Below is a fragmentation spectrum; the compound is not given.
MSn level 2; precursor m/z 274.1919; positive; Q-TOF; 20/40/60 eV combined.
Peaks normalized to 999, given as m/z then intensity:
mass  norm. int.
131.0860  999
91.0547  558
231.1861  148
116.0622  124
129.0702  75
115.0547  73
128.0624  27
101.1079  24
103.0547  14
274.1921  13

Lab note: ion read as [M+H]+, so M = 274.1919 - 1.0073 = 273.1846 Da.
Against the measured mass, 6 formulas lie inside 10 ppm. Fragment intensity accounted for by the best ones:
C16H23N3O +1.9 ppm, 100%
C13H24FN3O2 -2.3 ppm, 9%
C9H20FN9 +7.5 ppm, 88%
The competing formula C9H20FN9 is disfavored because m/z 231.1861, explained by C16H23N3O as C15H23N2+, is not a subformula ion of it.
We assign C16H23N3O, which fits the MS/MS peaks best (+1.9 ppm; RDBE = 7).
With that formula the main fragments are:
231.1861 C15H23N2+, loss of isocyanic acid (CHNO)
131.0860 C10H11+, loss of C6H13N3O
129.0702 C10H9+, loss of C6H15N3O
116.0622 C9H8+, loss of C7H16N3O
91.0547 C7H7+, loss of C9H17N3O; benzyl/tropylium
Solution: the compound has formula C16H23N3O and SMILES CC(=Cc1ccccc1)CN1CCCN(C(N)=O)CC1.
